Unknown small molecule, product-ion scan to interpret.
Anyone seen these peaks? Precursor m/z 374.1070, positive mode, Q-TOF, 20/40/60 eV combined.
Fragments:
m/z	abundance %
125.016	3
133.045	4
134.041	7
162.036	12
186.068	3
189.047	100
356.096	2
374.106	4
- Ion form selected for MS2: [M+H]+
- Exact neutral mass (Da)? 373.0993
- Best-matching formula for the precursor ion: C19H18ClFN3O2+
- Fragment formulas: 186.068 C9H13ClNO+
- Formula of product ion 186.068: C9H13ClNO+
- What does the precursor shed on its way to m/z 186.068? C10H5FN2O
- Structurally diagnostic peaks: 125.016 = chlorobenzyl
- Give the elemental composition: C19H17ClFN3O2
- Rings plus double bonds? 12
- Which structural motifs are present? amide, alcohol, benzene ring, pyrazole, aryl fluoride, aryl chloride
- Molecular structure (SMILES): O=C(NCC(CO)c1cccc(Cl)c1)c1c[nH]nc1-c1ccccc1F
